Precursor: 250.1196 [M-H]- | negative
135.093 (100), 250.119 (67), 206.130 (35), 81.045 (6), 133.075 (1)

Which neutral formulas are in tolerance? C12H17N3O3 (-0.5 ppm), C9H18FN3O4 (-5.0 ppm), C12H20ClF2N (+6.5 ppm); 8 CHNOPSFCl formulas within 10 ppm. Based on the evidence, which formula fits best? C12H17N3O3. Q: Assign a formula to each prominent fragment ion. 206.130 C11H16N3O-; 135.093 C8H11N2-; 81.045 C4H5N2-. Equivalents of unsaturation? 6. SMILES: CCN1C(=O)CCC(C(=O)O)C1c1ccnn1C. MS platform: Bruker timsTOF Pro 2. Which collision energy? 20 eV. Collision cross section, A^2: 168.9.
